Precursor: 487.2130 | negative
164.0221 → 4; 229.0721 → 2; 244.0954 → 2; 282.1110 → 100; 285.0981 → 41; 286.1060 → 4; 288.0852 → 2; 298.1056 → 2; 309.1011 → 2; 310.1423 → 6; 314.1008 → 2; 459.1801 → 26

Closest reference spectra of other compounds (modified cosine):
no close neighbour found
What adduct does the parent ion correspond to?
[M-H]-
Formula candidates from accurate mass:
C23H32N6O4S (-0.6 ppm), C22H33F5O6 (+1.1 ppm), C19H34F2N2O10 (+4.4 ppm); 121 CHNOPSFCl formulas within 5 ppm
Formula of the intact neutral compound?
C23H32N6O4S
Write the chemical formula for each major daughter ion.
459.1801 C21H27N6O4S-
Which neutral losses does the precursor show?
C2H4 (ethylene) to 459.1801
What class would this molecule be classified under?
Benzenoids > Benzene and substituted derivatives > Benzenesulfonamides
SMILES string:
CCCc1nc(C)c2c(=O)nc(-c3cc(S(=O)(=O)N4CCN(CC)CC4)ccc3OCC)[nH]n12
MS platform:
Orbitrap ID-X
Which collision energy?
NCE 45%
